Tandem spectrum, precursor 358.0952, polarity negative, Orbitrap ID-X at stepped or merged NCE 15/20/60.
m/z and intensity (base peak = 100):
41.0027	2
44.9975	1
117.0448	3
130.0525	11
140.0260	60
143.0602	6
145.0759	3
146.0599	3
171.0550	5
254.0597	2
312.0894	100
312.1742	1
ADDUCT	[M+HCOO]-
NEUTRAL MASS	313.0982
PRECURSOR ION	C18H17ClN3O3-
FRAGMENTS	312.0894 C17H15ClN3O-, 145.0759 C9H9N2-, 143.0602 C9H7N2-, 130.0525 C8H6N2-, 117.0448 C7H5N2-
NEUTRAL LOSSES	CH2O2 (formic acid from the adduct) to 312.0894
FORMULA	C17H16ClN3O
RDBE	11
GROUPS	amide; benzene ring; imidazole; aryl chloride
SMILES	Cc1ccc(NC(=O)CCc2ccc3nc[nH]c3c2)cc1Cl
NAME	3-(1H-1,3-BENZODIAZOL-5-YL)-N-(3-CHLORO-4-METHYLPHENYL)PROPANAMIDE
